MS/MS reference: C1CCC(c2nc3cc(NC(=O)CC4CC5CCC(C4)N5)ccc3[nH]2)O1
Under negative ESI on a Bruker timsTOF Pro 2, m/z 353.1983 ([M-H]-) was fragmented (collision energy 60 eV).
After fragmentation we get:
Product m/z	Rel. Int.	Ion
131.048	0.04
145.064	0.28
146.072	0.12	C8H8N3-
157.065	0.24
171.081	0.69
172.087	0.53	C10H10N3-
183.080	0.06
184.052	0.04	C10H6N3O-
184.087	0.04	C11H10N3-
198.067	0.05	C11H8N3O-
201.091	1.00
228.078	0.06	C12H10N3O2-
267.125	0.04	C15H15N4O-
295.156	0.05	C17H19N4O-
297.136	0.08	C16H17N4O2-
297.173	0.04	C17H21N4O-
311.152	0.06	C17H19N4O2-
323.189	0.32	C19H23N4O-
325.166	0.07	C18H21N4O2-
353.199	0.30	C20H25N4O2-
